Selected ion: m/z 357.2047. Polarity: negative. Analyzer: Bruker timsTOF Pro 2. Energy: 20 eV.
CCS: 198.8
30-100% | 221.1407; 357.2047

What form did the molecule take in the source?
[M-H]-
neutral_monoisotopic_mass:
358.2117
Identify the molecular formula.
C18H26N6O2
Can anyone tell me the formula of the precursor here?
C18H25N6O2-
Annotated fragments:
221.1407 C11H17N4O-
Deduced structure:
C1(C2CC2)CN(C(=O)Cc2cnn(CC)c2)CC1c1nc(COC)n[nH]1
